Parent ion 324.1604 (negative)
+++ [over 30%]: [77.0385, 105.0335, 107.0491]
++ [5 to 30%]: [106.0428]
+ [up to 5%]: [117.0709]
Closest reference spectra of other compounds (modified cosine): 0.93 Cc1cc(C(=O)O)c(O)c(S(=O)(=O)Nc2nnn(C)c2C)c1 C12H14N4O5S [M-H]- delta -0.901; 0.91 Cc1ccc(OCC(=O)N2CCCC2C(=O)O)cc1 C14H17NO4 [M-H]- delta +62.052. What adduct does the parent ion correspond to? [M-H]-. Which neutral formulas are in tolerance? C20H23NO3 (-0.4 ppm), C12H25ClFN5O2 (-1.2 ppm), C10H24FN7O2S (-6.0 ppm), C11H28N5O2PS (-7.6 ppm); 30 CHNOPSFCl formulas within 10 ppm. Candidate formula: C20H23NO3. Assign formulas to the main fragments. 107.0491 C7H7O-, 106.0428 C7H6O-, 105.0335 C7H5O-, 77.0385 C6H5-. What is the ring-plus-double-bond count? 10. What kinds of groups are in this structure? carboxylic acid; tertiary amine; benzene ring. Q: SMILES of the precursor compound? CN(Cc1ccc(OCC(=O)O)cc1)CC1CC1c1ccccc1. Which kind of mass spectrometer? Bruker timsTOF Pro 2. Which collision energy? 60 eV. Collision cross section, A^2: 208.3.
